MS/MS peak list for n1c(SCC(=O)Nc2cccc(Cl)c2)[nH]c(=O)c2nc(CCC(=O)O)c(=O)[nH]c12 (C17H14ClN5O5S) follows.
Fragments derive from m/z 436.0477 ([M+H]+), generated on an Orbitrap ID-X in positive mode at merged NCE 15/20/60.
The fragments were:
m/z & INTENSITY & assignment \\
139.050 & 3 &  \\
147.019 & 3 &  \\
165.029 & 2 &  \\
176.045 & 5 & C8H6N3O2+ \\
178.007 & 4 &  \\
194.056 & 10 &  \\
196.017 & 5 &  \\
204.040 & 6 & C9H6N3O3+ \\
206.002 & 10 & C8H4N3O2S+ \\
221.013 & 5 & C8H5N4O2S+ \\
222.051 & 3 &  \\
224.012 & 33 &  \\
233.997 & 63 & C9H4N3O3S+ \\
235.028 & 6 & C9H7N4O2S+ \\
252.007 & 5 &  \\
263.023 & 6 & C10H7N4O3S+ \\
291.018 & 100 & C11H7N4O4S+ \\
309.029 & 4 & C11H9N4O5S+ \\
418.037 & 6 & C17H13ClN5O4S+ \\
